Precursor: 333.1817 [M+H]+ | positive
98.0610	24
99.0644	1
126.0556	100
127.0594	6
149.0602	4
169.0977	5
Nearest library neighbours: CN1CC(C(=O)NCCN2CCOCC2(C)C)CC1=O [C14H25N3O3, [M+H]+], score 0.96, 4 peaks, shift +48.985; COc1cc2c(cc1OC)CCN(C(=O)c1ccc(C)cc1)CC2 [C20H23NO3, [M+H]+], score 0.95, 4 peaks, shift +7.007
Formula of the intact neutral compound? C18H24N2O4
Assigned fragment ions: 169.0977 C8H13N2O2+; 126.0556 C6H8NO2+; 98.0610 C5H8NO+
Top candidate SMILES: C(=O)(NCCOc1cccc2c1OC(C)(C)C2)C1CC(=O)N(C)C1
Instrument: Bruker timsTOF Pro 2
Collision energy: 40 eV
CCS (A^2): 174.7
